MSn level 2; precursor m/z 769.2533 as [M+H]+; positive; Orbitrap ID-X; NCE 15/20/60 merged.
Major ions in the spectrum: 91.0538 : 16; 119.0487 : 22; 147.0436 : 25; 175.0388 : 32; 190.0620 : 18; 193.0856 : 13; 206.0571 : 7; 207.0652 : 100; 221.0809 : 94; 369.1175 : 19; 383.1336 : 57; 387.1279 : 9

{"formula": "C35H44O19", "smiles": "COc1cc(C=CC(=O)OCC2OC(OC3(CO)OC(CO)C(O)C3OC(=O)C=Cc3cc(OC)c(OC)c(OC)c3)C(O)C(O)C2O)cc(OC)c1O", "name": "Tenuifoliside C"}
